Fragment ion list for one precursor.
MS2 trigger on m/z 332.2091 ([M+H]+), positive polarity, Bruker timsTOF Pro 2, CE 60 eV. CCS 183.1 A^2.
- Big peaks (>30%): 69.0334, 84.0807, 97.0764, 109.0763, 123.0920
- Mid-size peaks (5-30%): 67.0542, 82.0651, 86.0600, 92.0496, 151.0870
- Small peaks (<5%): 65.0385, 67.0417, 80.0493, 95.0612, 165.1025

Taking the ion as [M+H]+, the neutral mass is 332.2091 - 1.0073 = 331.2018 Da.
Formula: C17H25N5O2, +3.0 ppm, RDBE 8 (one of 16 candidates at 10 ppm).
Explained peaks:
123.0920 C7H11N2+, loss of C10H15N3O2
109.0763 C6H9N2+, loss of C11H17N3O2
97.0764 C5H9N2+, loss of C12H17N3O2
84.0807 C5H10N+, loss of C12H16N4O2
69.0334 C4H5O+, loss of C13H21N5O
Spectrum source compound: Cc1cc(C)n(C(C)CC(=O)NC2(c3noc(C)n3)CCCC2)n1, C17H25N5O2.
